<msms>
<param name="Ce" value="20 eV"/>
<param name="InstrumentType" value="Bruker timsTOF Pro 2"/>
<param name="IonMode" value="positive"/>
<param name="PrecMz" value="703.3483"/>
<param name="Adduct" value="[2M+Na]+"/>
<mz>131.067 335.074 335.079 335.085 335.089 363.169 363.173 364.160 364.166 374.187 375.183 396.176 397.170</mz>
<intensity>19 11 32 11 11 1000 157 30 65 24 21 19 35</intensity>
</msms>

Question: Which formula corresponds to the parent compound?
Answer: C20H24N2O3
Question: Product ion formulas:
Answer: 363.169 C20H24N2NaO3+
Question: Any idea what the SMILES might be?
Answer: CNC(=O)c1cccc(OCC(=O)N(c2ccccc2C)C(C)C)c1
